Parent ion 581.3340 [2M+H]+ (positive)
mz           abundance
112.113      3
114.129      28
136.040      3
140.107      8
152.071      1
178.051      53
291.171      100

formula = C16H22N2O3
fragments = 291.171 C16H23N2O3+, 178.051 C9H8NO3+, 140.107 C8H14NO+, 136.040 C7H6NO2+, 114.129 C7H16N+
name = N-[3-(azocane-1-carbonyl)-4-hydroxyphenyl]acetamide
smiles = CC(=O)Nc1ccc(O)c(C(=O)N2CCCCCCC2)c1
instrument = Bruker timsTOF Pro 2
collision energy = 60 eV
ccs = 237.3
